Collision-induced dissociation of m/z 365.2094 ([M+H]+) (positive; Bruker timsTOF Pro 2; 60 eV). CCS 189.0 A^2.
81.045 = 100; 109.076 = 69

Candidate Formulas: C20H24N6O (+2.6 ppm), C17H34ClN2O2P (-6.9 ppm), C14H29ClN6O3 (+8.7 ppm); 42 CHNOPSFCl formulas within 10 ppm
Formula: C20H24N6O
Precursor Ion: C20H25N6O+
Smiles: CCn1cc(CN2CC3CCCC3(c3nc(-c4cccnc4)no3)C2)cn1
